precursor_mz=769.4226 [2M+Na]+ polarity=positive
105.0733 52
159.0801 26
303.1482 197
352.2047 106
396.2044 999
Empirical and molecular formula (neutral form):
C24H27N3O
Fragmentation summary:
396.2044 C24H27N3NaO+
DBE:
13
Identify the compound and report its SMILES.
Cc1ccc(CN(C(=O)NCc2cccn2C)C2CCc3ccccc32)cc1
Instrument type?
Bruker timsTOF Pro 2
CE:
60 eV
Collision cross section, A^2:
267.4
